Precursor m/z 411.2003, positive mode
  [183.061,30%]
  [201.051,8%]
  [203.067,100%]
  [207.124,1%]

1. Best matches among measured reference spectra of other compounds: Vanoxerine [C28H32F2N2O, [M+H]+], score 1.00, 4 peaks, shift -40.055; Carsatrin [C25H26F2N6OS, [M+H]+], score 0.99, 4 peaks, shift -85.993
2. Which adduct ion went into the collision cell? [M+H]+
3. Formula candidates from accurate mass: C23H24F2N4O (+2.9 ppm), C16H21F3N10 (+6.7 ppm), C25H25F3N2 (-9.7 ppm); 109 CHNOPSFCl formulas within 10 ppm
4. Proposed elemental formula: C23H24F2N4O
5. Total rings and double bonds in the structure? 13
6. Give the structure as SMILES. Cc1cc(C(=O)N2CCN(C(c3ccc(F)cc3)c3ccc(F)cc3)CC2)nn1C
7. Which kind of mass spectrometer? Bruker timsTOF Pro 2
8. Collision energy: stepped 20/40/60 eV
9. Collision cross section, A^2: 205.4
